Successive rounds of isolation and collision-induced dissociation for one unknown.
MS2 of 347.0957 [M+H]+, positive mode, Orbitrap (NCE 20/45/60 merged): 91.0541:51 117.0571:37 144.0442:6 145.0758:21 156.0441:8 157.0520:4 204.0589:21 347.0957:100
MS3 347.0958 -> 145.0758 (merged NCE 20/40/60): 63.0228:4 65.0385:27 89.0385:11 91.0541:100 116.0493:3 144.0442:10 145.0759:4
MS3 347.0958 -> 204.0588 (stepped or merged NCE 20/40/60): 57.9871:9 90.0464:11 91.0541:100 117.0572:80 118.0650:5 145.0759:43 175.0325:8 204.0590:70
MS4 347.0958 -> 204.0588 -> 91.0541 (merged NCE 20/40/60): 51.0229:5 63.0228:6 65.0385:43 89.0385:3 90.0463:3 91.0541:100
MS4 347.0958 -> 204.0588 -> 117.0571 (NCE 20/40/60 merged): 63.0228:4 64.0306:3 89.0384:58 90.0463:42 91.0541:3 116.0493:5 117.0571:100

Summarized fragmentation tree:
C19H15N4OS+ -(C9H5NO)-> C10H10N3S+ -(C3H3N3S)-> C7H7+
C19H15N4OS+ -(C9H5NO)-> C10H10N3S+ -(C2H3N2S)-> C8H7N+
1. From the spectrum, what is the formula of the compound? C19H14N4OS
2. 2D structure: c1ccc(Cc2nnc3n2N=C(c2cc4ccccc4o2)CS3)cc1
